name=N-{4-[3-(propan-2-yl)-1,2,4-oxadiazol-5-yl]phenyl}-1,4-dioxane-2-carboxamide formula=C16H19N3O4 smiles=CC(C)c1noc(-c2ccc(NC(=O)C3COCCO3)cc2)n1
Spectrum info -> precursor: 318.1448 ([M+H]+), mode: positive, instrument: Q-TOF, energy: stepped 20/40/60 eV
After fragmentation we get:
	87.045 : 11
	92.050 : 24
	120.045 : 91
	121.029 : 5
	206.082 : 3
	234.077 : 91
	318.146 : 100
